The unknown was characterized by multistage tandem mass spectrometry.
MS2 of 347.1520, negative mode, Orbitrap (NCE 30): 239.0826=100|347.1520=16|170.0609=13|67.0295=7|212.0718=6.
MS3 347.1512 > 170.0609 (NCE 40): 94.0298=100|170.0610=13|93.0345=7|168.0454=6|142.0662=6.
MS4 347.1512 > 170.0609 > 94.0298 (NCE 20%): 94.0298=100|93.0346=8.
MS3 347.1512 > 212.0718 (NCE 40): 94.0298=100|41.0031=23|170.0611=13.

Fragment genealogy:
C20H19N4O2- -(C9H11N3O)-> C11H8NO- -(C6H4)-> C5H4NO-
C20H19N4O2- -(C7H9N3)-> C13H10NO2-
Ion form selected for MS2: [M-H]-
State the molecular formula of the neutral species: C20H20N4O2
Identify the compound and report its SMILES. O(c1ccc(C(=O)NC2CC(Cn3cccn3)C2)cc1)c1cccnc1
